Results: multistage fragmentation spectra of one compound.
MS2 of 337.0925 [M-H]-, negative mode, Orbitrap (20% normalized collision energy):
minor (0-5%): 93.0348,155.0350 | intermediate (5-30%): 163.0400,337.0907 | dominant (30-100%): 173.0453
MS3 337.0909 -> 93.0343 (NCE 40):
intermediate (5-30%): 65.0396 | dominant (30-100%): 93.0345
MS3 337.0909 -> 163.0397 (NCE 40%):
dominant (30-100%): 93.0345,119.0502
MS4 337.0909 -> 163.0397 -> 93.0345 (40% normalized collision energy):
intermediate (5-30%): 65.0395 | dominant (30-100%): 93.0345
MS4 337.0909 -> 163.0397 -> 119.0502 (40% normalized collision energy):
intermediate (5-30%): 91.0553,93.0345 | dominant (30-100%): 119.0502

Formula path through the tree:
C16H17O8- -(C10H12O7)-> C6H5O-
C16H17O8- -(C7H10O5)-> C9H7O3- -(C3H2O2)-> C6H5O-
C16H17O8- -(C7H10O5)-> C9H7O3- -(CO2)-> C8H7O-
1. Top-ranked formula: C16H18O8
2. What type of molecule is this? Organic oxygen compounds > Organooxygen compounds > Alcohols and polyols
3. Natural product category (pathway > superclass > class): Shikimates and Phenylpropanoids / Phenylpropanoids (C6-C3) / Cinnamic acids and derivatives
4. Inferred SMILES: O=C(C=Cc1ccc(O)cc1)OC1C(O)CC(O)(C(=O)O)CC1O
5. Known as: 4-p-Coumaroylquinic acid
6. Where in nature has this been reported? Malus pumila, Malus domestica, among others
